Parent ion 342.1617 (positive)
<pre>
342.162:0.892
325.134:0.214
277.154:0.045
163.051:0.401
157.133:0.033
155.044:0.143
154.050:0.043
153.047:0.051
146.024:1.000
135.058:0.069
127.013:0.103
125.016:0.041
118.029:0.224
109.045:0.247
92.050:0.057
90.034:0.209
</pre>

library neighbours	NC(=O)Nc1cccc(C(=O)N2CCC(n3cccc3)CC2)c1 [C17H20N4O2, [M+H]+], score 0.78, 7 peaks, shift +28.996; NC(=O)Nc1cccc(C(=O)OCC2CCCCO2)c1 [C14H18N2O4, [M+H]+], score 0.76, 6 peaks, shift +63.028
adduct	[M+H]+
neutral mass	341.1540
candidate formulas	C19H20FN3O2 (+1.4 ppm), C11H24FN5O4S (+3.3 ppm), C15H26ClF2NO3 (-7.3 ppm); 44 CHNOPSFCl formulas within 10 ppm
formula	C19H20FN3O2
fragments	325.134 C19H18FN2O2+; 163.051 C8H7N2O2+; 146.024 C8H4NO2+; 118.029 C7H4NO+; 109.045 C7H6F+
diagnostic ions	109.045 = fluorobenzyl
smiles	O=C(N)Nc1cccc(C(=O)N2CCCC2Cc2ccc(F)cc2)c1
instrument	Bruker timsTOF Pro 2
collision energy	20/40/60 eV combined
ccs	178.1
